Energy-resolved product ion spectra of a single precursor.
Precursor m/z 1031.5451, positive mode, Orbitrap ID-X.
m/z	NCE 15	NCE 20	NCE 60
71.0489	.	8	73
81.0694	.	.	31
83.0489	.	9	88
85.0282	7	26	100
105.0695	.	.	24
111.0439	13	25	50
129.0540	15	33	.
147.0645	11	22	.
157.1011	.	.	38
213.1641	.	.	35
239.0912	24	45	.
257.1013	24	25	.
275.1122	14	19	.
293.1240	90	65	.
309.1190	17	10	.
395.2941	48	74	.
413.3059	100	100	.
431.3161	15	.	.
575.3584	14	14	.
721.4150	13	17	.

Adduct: [M+H-H2O]+. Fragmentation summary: 575.3584 C33H51O8+; 309.1190 C12H21O9+; 293.1240 C12H21O8+; 147.0645 C6H11O4+; 129.0540 C6H9O3+; 111.0439 C6H7O2+; 85.0282 C4H5O2+; 83.0489 C5H7O+. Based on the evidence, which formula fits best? C51H84O22. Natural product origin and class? Terpenoids / Steroids / Furostane steroids. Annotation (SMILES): COC1(CCC(C)COC2OC(CO)C(O)C(O)C2O)OC2CC3C4CC=C5CC(OC6OC(CO)C(OC7OC(CO)C(O)C7O)C(OC7OC(C)C(O)C(O)C7O)C6O)CCC5(C)C4CCC3(C)C2C1C. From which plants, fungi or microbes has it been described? Paris polyphylla.
